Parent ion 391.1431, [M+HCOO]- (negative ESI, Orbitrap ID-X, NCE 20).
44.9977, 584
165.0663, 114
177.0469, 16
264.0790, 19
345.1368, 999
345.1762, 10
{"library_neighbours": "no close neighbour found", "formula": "C19H23ClN2O2", "fragments": "345.1368 C19H22ClN2O2-; 165.0663 C8H9N2O2-", "smiles": "N(CC(O)c1cccn1C)C(=O)C1(c2ccc(Cl)cc2)CCCC1"}
